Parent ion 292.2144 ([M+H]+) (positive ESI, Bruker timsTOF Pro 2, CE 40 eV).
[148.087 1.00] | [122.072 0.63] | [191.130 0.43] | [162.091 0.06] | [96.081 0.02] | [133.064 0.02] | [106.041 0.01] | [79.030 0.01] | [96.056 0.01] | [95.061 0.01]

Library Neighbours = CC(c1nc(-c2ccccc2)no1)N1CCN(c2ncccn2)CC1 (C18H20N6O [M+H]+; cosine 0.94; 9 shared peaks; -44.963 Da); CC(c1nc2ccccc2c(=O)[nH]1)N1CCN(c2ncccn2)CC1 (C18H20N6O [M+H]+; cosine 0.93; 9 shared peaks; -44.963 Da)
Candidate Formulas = C14H30ClN3O (-2.1 ppm), C15H25N5O (+4.2 ppm), C12H29N5OS (-7.4 ppm); 7 CHNOPSFCl formulas within 10 ppm
Formula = C15H25N5O
Precursor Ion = C15H26N5O+
Groups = amide, tertiary amine, piperazine, pyrimidine
Smiles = CC(C(=O)NC(C)(C)C)N1CCN(c2ncccn2)CC1
